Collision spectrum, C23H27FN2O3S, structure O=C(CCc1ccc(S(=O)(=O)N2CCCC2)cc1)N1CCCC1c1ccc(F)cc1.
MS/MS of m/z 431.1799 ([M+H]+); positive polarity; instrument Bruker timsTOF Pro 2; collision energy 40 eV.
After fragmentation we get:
质荷比  相对强度 %
70.066  9
105.071  4
109.046  16
134.028  14
147.045  8
147.062  8
148.069  10
149.077  100
160.113  14
164.088  12
166.104  30
174.129  6
185.077  6
186.129  5
192.083  4
237.109  24
238.091  5
266.085  22
296.145  10
312.141  27
Collision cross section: 196.7
